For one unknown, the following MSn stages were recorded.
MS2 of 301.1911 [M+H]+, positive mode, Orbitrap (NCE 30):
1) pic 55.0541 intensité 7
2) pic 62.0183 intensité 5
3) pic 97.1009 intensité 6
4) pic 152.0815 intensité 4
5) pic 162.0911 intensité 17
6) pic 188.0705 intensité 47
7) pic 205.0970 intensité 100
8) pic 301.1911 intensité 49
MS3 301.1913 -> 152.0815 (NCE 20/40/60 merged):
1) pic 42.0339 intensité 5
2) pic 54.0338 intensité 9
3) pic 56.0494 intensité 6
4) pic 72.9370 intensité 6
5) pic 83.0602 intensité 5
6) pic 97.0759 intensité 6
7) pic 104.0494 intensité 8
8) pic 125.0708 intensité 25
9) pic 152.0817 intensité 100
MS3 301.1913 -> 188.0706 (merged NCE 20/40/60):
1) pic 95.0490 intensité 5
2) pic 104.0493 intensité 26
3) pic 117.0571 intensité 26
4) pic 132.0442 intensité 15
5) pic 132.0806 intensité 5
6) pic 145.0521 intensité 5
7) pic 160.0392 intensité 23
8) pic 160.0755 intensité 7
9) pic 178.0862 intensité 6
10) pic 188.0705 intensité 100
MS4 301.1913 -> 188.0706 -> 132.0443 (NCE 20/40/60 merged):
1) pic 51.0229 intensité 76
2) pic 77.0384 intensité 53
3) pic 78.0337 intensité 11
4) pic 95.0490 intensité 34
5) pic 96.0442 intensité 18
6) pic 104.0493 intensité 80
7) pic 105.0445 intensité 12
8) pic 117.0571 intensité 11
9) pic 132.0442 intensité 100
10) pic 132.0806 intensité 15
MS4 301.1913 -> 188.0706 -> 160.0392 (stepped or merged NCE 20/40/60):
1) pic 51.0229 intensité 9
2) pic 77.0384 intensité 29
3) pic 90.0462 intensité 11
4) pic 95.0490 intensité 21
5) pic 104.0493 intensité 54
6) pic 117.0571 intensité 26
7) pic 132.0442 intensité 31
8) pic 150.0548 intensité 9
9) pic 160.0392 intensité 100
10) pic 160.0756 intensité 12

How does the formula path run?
C18H25N2O2+ -(C7H15N)-> C11H10NO2+ -(C3H4O)-> C8H6NO+
C18H25N2O2+ -(C7H15N)-> C11H10NO2+ -(C2H4)-> C9H6NO2+
Q: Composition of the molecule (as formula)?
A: C18H24N2O2
Q: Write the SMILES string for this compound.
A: CCN1C(=O)Cc2cc(C(=O)NC3CCCCCC3)ccc21
Q: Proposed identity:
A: N-CYCLOHEPTYL-1-ETHYL-2-OXO-2,3-DIHYDRO-1H-INDOLE-5-CARBOXAMIDE
